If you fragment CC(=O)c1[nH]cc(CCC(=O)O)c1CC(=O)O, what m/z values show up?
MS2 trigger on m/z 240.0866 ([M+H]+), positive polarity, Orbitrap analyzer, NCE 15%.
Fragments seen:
m/z 138.0552 <10.7> [C7H8NO2+]  152.0707 <36.9> [C8H10NO2+]  180.0659 <15.6> [C9H10NO3+]  194.0814 <100.0> [C10H12NO3+]  222.0764 <31.8> [C11H12NO4+]
